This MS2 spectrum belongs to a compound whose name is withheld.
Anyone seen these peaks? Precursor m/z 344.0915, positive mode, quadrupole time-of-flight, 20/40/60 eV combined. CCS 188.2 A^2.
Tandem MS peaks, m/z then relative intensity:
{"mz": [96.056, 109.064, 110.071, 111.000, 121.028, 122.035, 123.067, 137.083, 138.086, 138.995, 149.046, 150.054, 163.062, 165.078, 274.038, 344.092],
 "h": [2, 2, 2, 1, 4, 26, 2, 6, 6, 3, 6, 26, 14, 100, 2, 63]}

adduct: [M+H]+
formula: C16H14ClN5O2
smiles: CN(C)c1ncc(NC(=O)c2cc(-c3cccc(Cl)c3)on2)cn1
